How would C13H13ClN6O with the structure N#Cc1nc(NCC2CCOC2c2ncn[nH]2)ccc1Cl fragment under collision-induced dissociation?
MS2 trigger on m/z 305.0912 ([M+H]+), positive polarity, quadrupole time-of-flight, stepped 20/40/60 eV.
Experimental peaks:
MZ: 78.035 82.041 83.049 95.061 101.014 109.980 111.996 120.056 122.072 134.072 136.991 139.006 140.082 152.082 166.017 305.092
abundance: 11 6 5 13 5 5 6 6 100 6 35 13 86 27 96 52
ion: [C5H4N+] [C3H4N3+] [C5H7O+] - [C6HN2+] [C5HClN+] [C5H3ClN+] [C6H6N3+] [C6H8N3+] [C7H8N3+] [C6H2ClN2+] [C6H4ClN2+] [C6H10N3O+] [C7H10N3O+] [C7H5ClN3+] [C13H14ClN6O+]
CCS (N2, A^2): 164.8
